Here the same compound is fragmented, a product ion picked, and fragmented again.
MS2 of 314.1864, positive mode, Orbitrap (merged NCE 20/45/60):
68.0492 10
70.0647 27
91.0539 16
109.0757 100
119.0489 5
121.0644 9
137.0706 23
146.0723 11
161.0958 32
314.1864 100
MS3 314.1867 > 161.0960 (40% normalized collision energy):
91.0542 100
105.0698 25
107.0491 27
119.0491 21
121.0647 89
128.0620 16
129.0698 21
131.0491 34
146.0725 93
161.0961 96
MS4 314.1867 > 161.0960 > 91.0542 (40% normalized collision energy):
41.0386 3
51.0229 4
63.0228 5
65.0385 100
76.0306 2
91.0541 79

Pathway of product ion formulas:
C18H24N3O2+ -(C7H11N3O)-> C11H13O+ -(C4H6O)-> C7H7+
How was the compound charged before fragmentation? [M+H]+
Neutral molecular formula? C18H23N3O2
Which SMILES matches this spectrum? c1cc(OC)ccc1C1CCCN1C(=O)Cc1c(C)n[nH]c1C
